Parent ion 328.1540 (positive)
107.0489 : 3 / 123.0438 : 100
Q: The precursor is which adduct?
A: [M+H]+
Q: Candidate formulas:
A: C19H21NO4 (-1.0 ppm), C20H22FNS (+3.1 ppm), C14H24F3NO2S (-3.9 ppm), C13H27Cl2N3O2 (-4.0 ppm); 21 CHNOPSFCl formulas within 5 ppm
Q: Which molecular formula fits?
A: C19H21NO4
Q: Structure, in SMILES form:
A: c1(C(=O)CC2(O)C(=O)N(C(C)C)c3ccccc32)c(C)coc1C
Q: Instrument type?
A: Orbitrap ID-X
Q: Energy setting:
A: 20% (normalized)
